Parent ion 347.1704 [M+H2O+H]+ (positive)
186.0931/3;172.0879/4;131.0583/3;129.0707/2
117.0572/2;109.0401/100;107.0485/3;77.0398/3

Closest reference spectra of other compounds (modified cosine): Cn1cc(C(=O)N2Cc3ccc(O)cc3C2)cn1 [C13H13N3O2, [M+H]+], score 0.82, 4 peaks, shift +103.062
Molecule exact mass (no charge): 328.1535
Which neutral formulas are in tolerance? C14H26F2O4S (+1.7 ppm), C13H25FO8 (-2.4 ppm), C17H20N4O3 (-3.0 ppm), C10H22F2N6O2S (+9.9 ppm); 46 CHNOPSFCl formulas within 10 ppm
Formula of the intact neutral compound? C17H20N4O3
Precursor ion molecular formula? C17H23N4O4+
Translate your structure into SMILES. Cc1c(NC(=O)c2ccn(C)n2)cccc1C(=O)N1CCOCC1
Which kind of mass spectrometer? Bruker timsTOF Pro 2
Which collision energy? 60 eV
